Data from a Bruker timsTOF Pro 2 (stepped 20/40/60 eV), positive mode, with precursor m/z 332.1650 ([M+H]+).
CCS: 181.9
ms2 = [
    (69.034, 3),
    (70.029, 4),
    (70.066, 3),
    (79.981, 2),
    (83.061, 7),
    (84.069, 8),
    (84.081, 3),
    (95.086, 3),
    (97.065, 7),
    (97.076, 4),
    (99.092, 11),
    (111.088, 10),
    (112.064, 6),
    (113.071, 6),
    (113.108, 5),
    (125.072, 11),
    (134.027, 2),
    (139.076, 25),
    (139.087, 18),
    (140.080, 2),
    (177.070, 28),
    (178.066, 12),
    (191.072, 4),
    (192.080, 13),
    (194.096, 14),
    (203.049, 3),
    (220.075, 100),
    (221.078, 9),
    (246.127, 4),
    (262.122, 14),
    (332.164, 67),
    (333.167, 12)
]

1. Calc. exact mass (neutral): 331.1566
2. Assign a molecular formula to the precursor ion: C14H26N3O4S+
3. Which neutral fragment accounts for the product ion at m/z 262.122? C4H6O
4. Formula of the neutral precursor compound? C14H25N3O4S
5. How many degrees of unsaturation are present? 4
6. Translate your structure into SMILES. C=C(C)C1OCCC1C(=O)N1CCN(CCS(N)(=O)=O)CC1
7. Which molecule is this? rac-2-{4-[(2R,3S)-2-(prop-1-en-2-yl)oxolane-3-carbonyl]piperazin-1-yl}ethane-1-sulfonamide
